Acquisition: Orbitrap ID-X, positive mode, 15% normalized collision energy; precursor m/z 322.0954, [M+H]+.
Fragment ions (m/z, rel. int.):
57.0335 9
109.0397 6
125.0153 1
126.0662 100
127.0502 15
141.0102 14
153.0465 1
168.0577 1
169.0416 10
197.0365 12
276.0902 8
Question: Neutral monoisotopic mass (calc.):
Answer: 321.0880
Question: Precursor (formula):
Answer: C15H17ClN3O3+
Question: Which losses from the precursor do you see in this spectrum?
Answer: CH2O2 (formic acid (or H2O + CO)) to 276.0902
Question: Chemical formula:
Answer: C15H16ClN3O3
Question: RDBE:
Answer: 9
Question: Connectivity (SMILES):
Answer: c1cc(C(CC)(NC(=O)c2cc(C)[nH]n2)C(=O)O)ccc1Cl
